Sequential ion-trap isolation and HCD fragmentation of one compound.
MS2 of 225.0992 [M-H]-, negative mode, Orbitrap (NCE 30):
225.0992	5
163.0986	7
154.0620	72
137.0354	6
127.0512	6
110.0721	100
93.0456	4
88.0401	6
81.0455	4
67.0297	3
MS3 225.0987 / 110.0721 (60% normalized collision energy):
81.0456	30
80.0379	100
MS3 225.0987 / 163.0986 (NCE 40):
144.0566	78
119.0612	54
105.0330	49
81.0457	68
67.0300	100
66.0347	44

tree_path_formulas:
C9H13N4O3-, minus C4H5NO3 gives C5H8N3-
C9H13N4O3-, minus CH2O3 gives C8H11N4-
Question: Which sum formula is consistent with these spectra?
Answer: C9H14N4O3
Question: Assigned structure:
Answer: NCCC(=O)NC(Cc1cnc[nH]1)C(=O)O
Question: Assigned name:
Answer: L-Carnosine
Question: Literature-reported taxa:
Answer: Homo sapiens
